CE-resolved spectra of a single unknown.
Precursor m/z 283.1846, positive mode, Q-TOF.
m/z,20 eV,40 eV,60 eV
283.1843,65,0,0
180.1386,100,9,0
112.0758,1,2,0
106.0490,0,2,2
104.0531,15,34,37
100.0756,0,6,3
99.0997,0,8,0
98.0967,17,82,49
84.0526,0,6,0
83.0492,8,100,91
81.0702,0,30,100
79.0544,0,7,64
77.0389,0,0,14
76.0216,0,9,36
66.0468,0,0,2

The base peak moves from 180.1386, C11H18NO+, at the lowest energy to 81.0702, C6H9+, at the highest.
Adduct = [M+H]+
Fragments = 180.1386 C11H18NO+, 104.0531 C4H10NS+, 98.0967 C6H12N+, 83.0492 C5H7O+, 81.0702 C6H9+, 79.0544 C6H7+, 77.0389 C6H5+, 76.0216 C2H6NS+
Formula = C15H26N2OS
Smiles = CC1CC1C(=O)NCC1(N2CCSCC2)CCCC1
